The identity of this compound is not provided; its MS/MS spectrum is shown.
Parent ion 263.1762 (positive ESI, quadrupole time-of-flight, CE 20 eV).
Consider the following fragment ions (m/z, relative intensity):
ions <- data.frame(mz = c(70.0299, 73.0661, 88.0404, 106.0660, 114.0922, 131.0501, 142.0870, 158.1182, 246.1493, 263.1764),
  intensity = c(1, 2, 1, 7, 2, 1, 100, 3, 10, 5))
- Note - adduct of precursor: [M+H]+
- Proposed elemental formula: C15H22N2O2
- SMILES: CC1(C)CN(C(=O)CC(N)c2ccccc2)CCO1
